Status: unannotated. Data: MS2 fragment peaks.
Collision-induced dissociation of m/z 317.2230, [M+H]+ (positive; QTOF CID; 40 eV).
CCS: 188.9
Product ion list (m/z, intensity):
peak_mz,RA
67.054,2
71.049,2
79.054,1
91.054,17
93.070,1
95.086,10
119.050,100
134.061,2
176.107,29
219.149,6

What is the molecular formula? C19H28N2O2
Molecular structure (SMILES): CCCNC(=O)c1cccc(CNC2CCOC3(CCC3)C2)c1
Putative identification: 3-[({5-oxaspiro[3.5]nonan-8-yl}amino)methyl]-N-propylbenzamide
